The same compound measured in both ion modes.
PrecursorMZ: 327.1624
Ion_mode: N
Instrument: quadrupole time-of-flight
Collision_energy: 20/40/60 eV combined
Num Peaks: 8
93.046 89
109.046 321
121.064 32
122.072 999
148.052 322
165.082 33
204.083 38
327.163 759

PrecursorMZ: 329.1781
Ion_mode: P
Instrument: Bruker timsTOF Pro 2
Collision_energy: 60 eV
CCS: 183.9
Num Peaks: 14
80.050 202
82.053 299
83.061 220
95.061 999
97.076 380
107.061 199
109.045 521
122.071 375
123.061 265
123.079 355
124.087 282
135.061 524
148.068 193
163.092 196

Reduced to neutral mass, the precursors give 328.1697 from 327.1624 as [M-H]-; 328.1708 from 329.1781 as [M+H]+.
Question: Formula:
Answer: C18H21FN4O
Question: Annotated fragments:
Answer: from the [M-H]- precursor, 204.083 C12H11FNO-; 148.052 C7H6N3O-; 122.072 C6H8N3-; 109.046 C7H6F-; 93.046 C5H5N2-
Question: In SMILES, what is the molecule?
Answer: Cc1nccc(CNC(=O)NC2c3cccc(F)c3CCC2C)n1
